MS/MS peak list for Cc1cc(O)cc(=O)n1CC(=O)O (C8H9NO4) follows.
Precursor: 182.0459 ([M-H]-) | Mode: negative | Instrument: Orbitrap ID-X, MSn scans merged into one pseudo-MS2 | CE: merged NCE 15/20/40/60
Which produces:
41.0031 = 44 <C2HO->
64.0191 = 3 <C4H2N->
94.0661 = 38 <C6H8N->
96.0454 = 10 <C5H6NO->
138.0557 = 100 <C7H8NO2->
182.0455 = 7 <C8H8NO4->
